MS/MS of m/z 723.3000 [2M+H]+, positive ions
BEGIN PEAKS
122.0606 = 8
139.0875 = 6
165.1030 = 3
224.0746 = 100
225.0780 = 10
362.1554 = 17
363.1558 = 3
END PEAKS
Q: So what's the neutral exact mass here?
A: 361.1460
Q: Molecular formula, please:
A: C18H23N3O3S
Q: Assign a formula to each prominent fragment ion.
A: 224.0746 C11H14NO2S+, 139.0875 C7H11N2O+, 122.0606 C7H8NO+
Q: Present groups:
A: amide, aniline nitrogen, sulfonamide, benzene ring
Q: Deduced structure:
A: Cc1c(C(=O)NC(C)c2ccc(N3CCCS3(=O)=O)cc2)ccn1C
Q: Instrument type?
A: Bruker timsTOF Pro 2
Q: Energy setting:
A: 40 eV
Q: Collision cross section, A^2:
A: 254.8
